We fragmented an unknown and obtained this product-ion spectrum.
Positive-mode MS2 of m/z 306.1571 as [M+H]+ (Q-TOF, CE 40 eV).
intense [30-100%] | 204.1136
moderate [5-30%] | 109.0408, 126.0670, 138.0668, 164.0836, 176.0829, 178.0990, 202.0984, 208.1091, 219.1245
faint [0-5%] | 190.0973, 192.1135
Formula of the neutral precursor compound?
C14H19N5O3
Structure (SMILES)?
COc1ccnc(N2CCCC(O)(Cc3nc(C)no3)C2)n1
